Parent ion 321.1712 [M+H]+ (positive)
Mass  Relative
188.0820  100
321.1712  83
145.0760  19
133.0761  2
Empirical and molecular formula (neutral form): C19H20N4O. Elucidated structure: Cc1nc2ccccn2c1CNC(=O)NCC1Cc2ccccc21. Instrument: Orbitrap ID-X. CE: 20% (normalized).
